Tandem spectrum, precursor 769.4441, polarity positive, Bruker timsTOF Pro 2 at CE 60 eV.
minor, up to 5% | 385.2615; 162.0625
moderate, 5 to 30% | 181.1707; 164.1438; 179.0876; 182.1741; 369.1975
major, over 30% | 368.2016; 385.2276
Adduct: [2M+H]+
Neutral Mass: 384.2195
Formula: C18H32N4O3S
Fragments: 181.1707 C11H21N2+, 164.1438 C11H18N+
Groups: primary amine; sulfonamide; urea; piperidine
Smiles: CS(=O)(=O)N1CCCC(NC(=O)NCC2(N)C3CC4CC(C3)CC2C4)C1
Name: 1-[(2-aminoadamantan-2-yl)methyl]-3-(1-methanesulfonylpiperidin-3-yl)urea
